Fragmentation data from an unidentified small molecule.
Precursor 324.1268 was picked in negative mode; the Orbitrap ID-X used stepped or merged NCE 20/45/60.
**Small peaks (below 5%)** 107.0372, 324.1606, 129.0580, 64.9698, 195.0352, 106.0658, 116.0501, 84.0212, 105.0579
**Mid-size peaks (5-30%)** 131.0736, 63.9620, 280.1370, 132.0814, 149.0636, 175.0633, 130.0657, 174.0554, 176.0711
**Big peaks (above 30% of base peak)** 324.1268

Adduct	[M-H]-
Formula	C16H23NO4S
Groups	carboxylic acid, aniline nitrogen, sulfonamide, benzene ring
Smiles	CC(C)(C)CCS(=O)(=O)Nc1ccc(C2CC2C(=O)O)cc1
